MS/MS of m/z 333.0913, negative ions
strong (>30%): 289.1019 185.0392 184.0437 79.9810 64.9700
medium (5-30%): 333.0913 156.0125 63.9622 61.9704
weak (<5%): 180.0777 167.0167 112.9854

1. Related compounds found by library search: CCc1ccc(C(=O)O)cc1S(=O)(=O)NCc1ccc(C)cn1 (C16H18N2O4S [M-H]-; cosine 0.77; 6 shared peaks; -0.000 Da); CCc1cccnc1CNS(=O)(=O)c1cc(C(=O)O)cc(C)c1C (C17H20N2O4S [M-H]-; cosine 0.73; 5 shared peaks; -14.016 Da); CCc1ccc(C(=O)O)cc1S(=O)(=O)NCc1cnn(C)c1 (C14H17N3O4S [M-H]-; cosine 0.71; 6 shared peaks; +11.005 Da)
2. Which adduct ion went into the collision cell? [M-H]-
3. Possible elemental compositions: C16H18N2O4S (-0.5 ppm), C13H22ClF3O2S (+1.4 ppm), C16H24ClFS2 (-1.9 ppm); 46 CHNOPSFCl formulas within 5 ppm
4. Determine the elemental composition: C16H18N2O4S
5. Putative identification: 2-ethyl-5-{[(1S)-1-(pyridin-3-yl)ethyl]sulfamoyl}benzoic acid
6. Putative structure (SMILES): CCc1ccc(S(=O)(=O)NC(C)c2cccnc2)cc1C(=O)O
7. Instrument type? Orbitrap ID-X
8. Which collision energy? merged NCE 20/30/60
